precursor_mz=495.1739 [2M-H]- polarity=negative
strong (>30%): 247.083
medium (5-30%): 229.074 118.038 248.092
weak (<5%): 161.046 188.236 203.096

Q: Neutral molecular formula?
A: C11H12N4O3
Q: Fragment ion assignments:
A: 247.083 C11H11N4O3-; 229.074 C11H9N4O2-
Q: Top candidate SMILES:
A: O=C(O)CCCNC(=O)c1ccc2[nH]nnc2c1
Q: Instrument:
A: Bruker timsTOF Pro 2
Q: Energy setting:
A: 40 eV
Q: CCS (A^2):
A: 213.8
